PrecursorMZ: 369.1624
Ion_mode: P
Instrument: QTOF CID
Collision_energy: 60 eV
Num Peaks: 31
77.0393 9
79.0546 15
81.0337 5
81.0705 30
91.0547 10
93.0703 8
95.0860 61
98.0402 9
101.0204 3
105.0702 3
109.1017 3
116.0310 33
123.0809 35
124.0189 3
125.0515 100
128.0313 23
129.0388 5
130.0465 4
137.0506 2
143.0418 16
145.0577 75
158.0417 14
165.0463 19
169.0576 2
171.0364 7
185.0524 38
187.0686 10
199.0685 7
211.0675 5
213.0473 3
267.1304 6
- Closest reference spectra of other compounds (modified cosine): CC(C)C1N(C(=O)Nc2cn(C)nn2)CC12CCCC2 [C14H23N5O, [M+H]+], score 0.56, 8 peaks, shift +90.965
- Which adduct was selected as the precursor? [M+H]+
- Calc. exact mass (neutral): 368.1548
- Formula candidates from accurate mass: C13H28N4O4S2 (-0.2 ppm), C18H22F2N2O4 (+1.0 ppm), C17H20N8S (+5.3 ppm), C18H22F6O (-6.4 ppm), C16H24N4O4S (+9.0 ppm); 81 CHNOPSFCl formulas within 10 ppm
- Best-fit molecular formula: C18H22F2N2O4
- Main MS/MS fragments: 185.0524 C8H7F2N2O+, 165.0463 C8H6FN2O+, 145.0577 C6H7F2N2+, 128.0313 C6H4F2N+, 125.0515 C6H6FN2+, 123.0809 C8H11O+, 95.0860 C7H11+, 81.0705 C6H9+
- Output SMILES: CC(=O)Nc1cc(NC(=O)CC2(CC(=O)O)CCCCC2)c(F)cc1F
